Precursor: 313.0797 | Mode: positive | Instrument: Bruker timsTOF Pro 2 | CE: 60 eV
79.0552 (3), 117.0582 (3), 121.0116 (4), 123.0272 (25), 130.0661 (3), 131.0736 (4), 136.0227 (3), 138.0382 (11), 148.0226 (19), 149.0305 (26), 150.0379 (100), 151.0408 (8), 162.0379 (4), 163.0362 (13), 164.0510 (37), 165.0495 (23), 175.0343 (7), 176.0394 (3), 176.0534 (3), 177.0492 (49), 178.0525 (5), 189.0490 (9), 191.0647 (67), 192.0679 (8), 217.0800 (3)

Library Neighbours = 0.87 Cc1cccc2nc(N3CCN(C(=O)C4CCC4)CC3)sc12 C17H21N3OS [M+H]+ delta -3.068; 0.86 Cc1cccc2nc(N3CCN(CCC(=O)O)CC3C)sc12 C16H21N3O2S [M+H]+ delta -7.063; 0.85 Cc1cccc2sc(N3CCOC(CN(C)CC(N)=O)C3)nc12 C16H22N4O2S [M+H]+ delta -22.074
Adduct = [M+H]+
Neutral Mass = 312.0715
Formula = C12H16N4O2S2
Groups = sulfonamide; benzene ring; piperazine; thiazole
Name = 4-(4-methyl-1,3-benzothiazol-2-yl)piperazine-1-sulfonamide
Smiles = Cc1cccc2sc(N3CCN(S(N)(=O)=O)CC3)nc12
